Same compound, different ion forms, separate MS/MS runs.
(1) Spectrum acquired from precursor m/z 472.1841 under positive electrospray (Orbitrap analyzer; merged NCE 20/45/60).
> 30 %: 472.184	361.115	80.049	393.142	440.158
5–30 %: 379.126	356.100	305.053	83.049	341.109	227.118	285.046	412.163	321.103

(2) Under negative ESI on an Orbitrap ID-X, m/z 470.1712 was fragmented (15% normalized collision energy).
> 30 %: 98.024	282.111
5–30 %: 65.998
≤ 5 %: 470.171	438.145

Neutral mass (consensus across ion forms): 471.1768 from 472.1841 as [M+H]+, 471.1785 from 470.1712 as [M-H]-
Formula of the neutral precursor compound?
C25H24F3N3O3
Fragmentation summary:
from the [M-H]- precursor, 282.111 C15H15F3NO-; 98.024 C4H4NO2-; 65.998 C3NO-
What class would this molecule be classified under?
Phenylquinolines
Structure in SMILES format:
COC(=O)C1=C(N)N(c2cccc(C(F)(F)F)c2)C2=C(C(=O)CC(C)(C)C2)C1c1cccnc1
